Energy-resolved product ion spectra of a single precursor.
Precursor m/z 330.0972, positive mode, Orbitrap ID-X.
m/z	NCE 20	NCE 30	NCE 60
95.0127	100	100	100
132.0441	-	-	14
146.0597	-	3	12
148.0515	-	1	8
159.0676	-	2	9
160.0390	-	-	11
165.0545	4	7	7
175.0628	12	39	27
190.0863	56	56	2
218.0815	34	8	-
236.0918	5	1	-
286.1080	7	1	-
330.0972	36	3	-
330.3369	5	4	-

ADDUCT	[M+H]+
FRAGMENTS	218.0815 C12H12NO3+; 190.0863 C11H12NO2+; 175.0628 C10H9NO2+; 160.0390 C9H6NO2+; 146.0597 C9H8NO+; 95.0127 C5H3O2+
FORMULA	C17H15NO6
SMILES	COc1ccc(-c2cc(COC(=O)c3ccco3)no2)cc1OC
